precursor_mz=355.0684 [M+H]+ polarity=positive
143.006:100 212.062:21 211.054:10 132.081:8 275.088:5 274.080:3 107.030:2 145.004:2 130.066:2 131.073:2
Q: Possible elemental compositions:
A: C16H16ClFN2O2S (+1.7 ppm), C12H6F4N8O (+3.0 ppm), C10H18ClF3N2O4S (-4.7 ppm), C10H19N4O4PS2 (+7.3 ppm), C13H20ClFN2O2S2 (-7.8 ppm); 145 CHNOPSFCl formulas within 10 ppm
Q: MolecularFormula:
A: C16H16ClFN2O2S
Q: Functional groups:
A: aniline nitrogen; sulfonamide; benzene ring; aryl fluoride; aryl chloride
Q: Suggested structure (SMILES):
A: NS(=O)(=O)c1ccc2c(c1)N(Cc1ccc(Cl)c(F)c1)CCC2
Q: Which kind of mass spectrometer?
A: Bruker timsTOF Pro 2
Q: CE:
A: 40 eV
Q: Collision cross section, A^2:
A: 179.4
